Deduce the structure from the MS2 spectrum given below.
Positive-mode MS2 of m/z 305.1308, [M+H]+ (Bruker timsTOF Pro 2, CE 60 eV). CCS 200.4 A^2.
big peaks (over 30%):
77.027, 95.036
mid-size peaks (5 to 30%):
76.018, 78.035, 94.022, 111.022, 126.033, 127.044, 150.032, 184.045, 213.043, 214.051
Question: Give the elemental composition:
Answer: C16H17FN2O3
Question: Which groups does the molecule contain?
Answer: amide; benzene ring; pyridine; aryl fluoride
Question: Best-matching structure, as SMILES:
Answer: CC(C)(C)Oc1cc(F)ccc1NC(=O)c1cc[nH]c(=O)c1
